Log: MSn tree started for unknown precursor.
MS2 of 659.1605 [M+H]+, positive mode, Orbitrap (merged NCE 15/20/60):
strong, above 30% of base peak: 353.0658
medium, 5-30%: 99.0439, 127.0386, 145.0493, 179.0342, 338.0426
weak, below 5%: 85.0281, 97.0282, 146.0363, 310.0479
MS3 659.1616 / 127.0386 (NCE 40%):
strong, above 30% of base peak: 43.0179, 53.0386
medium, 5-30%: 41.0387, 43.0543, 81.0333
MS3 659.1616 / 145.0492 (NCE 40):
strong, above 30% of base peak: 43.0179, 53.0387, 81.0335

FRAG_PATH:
C31H31O16+, minus C25H24O13 gives C6H7O3+
C31H31O16+, minus C25H22O12 gives C6H9O4+
1. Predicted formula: C31H30O16
2. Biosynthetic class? Shikimates and Phenylpropanoids / Coumarins
3. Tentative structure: COc1cc2cc(Oc3ccc4ccc(=O)oc4c3)c(=O)oc2cc1OC1OC(COC(=O)CC(C)(O)CC(=O)O)C(O)C(O)C1O
4. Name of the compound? HY-N8128
5. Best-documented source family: Thymelaeaceae
